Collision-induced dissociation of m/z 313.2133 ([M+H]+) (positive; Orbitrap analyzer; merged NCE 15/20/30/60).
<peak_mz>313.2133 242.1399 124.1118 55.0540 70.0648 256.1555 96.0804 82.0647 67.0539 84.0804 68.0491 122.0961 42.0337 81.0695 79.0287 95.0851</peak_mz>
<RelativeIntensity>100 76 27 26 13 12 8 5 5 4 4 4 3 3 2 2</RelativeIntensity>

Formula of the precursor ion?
C17H25N6+
m/z 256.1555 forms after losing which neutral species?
C3H7N
Informative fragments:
84.0804 = tetrahydropyridinium (piperidine type)
Which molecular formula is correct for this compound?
C17H24N6
Which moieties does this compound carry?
tertiary amine, aniline nitrogen, piperidine, pyrazole
Q: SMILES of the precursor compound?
Cc1cc(C)n(-c2ccc(NC3CCN(C4CC4)CC3)nn2)n1
Any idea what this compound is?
N-(1-cyclopropylpiperidin-4-yl)-6-(3,5-dimethyl-1H-pyrazol-1-yl)pyridazin-3-amine
